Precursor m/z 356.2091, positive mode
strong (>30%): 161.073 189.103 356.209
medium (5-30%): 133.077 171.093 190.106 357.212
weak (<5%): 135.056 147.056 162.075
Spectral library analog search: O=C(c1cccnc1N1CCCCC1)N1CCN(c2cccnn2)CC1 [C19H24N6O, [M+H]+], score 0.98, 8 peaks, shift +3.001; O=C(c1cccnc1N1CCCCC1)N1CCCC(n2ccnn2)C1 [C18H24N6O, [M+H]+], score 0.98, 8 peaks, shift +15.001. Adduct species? [M+H]+. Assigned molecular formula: C19H25N5O2. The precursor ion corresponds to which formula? C19H26N5O2+. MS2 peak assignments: 189.103 C11H13N2O+; 171.093 C11H11N2+; 161.073 C9H9N2O+; 147.056 C8H7N2O+; 133.077 C8H9N2+. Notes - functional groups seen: amide; alcohol; pyridine; piperidine; pyrazole. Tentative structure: Cc1cnn(C2C(O)CC2NC(=O)c2cccnc2N2CCCCC2)c1. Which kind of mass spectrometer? Bruker timsTOF Pro 2. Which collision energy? 20/40/60 eV combined.
